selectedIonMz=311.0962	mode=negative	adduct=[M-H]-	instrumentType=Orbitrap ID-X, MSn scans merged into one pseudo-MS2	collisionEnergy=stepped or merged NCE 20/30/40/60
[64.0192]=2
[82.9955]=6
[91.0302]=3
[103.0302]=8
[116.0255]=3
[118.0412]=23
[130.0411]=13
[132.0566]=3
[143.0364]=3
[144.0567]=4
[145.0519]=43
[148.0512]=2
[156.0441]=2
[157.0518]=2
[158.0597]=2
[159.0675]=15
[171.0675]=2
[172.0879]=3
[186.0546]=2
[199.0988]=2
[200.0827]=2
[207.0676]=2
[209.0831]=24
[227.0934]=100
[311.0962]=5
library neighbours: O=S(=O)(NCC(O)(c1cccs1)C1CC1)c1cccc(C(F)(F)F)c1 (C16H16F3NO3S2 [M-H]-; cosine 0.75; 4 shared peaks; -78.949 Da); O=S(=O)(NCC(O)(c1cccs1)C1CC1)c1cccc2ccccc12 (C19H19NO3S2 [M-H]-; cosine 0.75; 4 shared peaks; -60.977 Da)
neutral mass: 312.1045
formula: C16H16N4OS
fragments: 227.0934 C12H11N4O-, 209.0831 C12H9N4-, 145.0519 C7H5N4-
smiles: OC(CNc1ncnc2ncccc12)(c1cccs1)C1CC1
